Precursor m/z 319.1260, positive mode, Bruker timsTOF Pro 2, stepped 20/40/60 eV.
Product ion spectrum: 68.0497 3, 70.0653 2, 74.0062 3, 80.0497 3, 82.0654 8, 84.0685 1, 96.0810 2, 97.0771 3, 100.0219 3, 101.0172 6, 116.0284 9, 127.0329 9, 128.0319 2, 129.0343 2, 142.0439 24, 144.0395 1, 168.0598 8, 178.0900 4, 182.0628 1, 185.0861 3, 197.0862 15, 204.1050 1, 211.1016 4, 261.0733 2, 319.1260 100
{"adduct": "[M+H]+", "precursor_ion": "C12H23N4O2S2+", "formula": "C12H22N4O2S2", "smiles": "CCCS(=O)(=O)CCN1CCN(c2nc(C)ns2)CC1"}
